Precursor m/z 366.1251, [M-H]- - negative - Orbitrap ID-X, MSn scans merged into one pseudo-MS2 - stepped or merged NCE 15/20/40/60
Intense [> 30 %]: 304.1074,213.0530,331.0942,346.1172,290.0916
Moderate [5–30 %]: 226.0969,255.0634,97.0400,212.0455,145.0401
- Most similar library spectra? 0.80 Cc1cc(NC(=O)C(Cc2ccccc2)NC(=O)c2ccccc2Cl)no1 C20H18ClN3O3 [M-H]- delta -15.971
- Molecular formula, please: C20H18FN3O3
- Parent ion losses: FH (hydrogen fluoride) to 346.1172
- Substructures: amide; benzene ring; aryl fluoride
- Inferred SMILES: Cc1cc(NC(=O)C(Cc2ccccc2)NC(=O)c2ccccc2F)no1
